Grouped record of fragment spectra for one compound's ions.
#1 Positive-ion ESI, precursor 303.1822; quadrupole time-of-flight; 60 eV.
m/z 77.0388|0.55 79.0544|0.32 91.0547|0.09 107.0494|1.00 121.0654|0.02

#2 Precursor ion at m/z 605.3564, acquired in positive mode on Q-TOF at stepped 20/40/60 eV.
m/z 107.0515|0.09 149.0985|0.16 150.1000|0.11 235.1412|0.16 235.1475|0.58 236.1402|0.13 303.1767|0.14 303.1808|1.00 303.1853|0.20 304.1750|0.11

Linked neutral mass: 302.1749 from 303.1822 as [M+H]+; 302.1746 from 605.3564 as [2M+H]+
Provide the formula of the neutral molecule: C16H22N4O2. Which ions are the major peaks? from the [2M+H]+ precursor, 149.0985 C10H13O+, 107.0515 C7H7O+. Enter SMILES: c1cncn1CCNC(=O)NCc1ccccc1OC(C)C.
